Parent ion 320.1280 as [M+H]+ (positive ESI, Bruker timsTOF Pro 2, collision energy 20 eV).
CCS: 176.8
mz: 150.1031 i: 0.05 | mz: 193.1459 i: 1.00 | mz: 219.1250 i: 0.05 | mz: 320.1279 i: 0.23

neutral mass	319.1200
formula	C15H18ClN5O
rdbe	9
smiles	Cc1cc(C)nc(N2CCN(C(=O)c3cc(Cl)c[nH]3)CC2)n1
